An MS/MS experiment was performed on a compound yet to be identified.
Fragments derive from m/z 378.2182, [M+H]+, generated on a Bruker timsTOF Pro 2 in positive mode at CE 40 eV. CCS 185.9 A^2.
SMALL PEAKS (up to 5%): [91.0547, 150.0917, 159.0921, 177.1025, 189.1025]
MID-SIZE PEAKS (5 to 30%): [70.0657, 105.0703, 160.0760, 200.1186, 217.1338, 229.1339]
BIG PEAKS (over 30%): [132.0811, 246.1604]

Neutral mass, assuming [M+H]+: 378.2182 - 1.0073 = 377.2109 Da.
10 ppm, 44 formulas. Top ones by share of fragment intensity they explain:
C20H28FN3O3 -1.4 ppm, 97%
C23H27N3O2 +1.6 ppm, 97%
C16H24FN9O +5.7 ppm, 97%
C20H31N3O2S -7.4 ppm, 97%
Candidate C23H27N3O2 preferred (+1.6 ppm, RDBE 12); candidates such as C20H28FN3O3 achieve the same coverage only with more heteroatom kinds.
The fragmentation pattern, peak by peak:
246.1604 C14H20N3O+, loss of C9H8O
229.1339 C14H17N2O+, loss of C9H11NO
217.1338 C13H17N2O+, loss of C10H11NO
200.1186 C12H14N3+, loss of C11H14O2
177.1025 C10H13N2O+, loss of C13H15NO
160.0760 C10H10NO+, loss of C13H18N2O
132.0811 C9H10N+, loss of C14H18N2O2
105.0703 C8H9+, loss of C15H19N3O2
70.0657 C4H8N+, loss of C19H20N2O2; pyrrolinium (proline/pyrrolidine immonium)
These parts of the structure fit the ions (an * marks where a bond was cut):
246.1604 *N1CCC(NC(=O)c2ccc3c(n2)CCCC3)C1
229.1339 *CCC(C*)NC(=O)c1ccc2c(n1)CCCC2
217.1338 *NC1CCN(C(=O)CCc2ccccc2)C1
177.1025 *NC(=O)c1ccc2c(n1)CCCC2
Conclusion: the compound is O=C(NC1CCN(C(=O)CCc2ccccc2)C1)c1ccc2c(n1)CCCC2, formula C23H27N3O2.
